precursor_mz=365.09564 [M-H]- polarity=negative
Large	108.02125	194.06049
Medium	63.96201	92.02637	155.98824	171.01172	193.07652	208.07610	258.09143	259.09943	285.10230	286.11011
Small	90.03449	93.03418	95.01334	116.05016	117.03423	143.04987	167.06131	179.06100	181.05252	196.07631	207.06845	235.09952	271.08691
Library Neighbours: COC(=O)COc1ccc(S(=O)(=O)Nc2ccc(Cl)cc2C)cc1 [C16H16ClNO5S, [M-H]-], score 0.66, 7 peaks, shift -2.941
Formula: C20H18N2O3S
Groups: methoxy; aniline nitrogen; sulfonamide; benzene ring; pyridine
Smiles: COc1ccc(S(=O)(=O)Nc2ccccc2C=Cc2ccncc2)cc1
Instrument: Orbitrap ID-X
Collision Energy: NCE 60
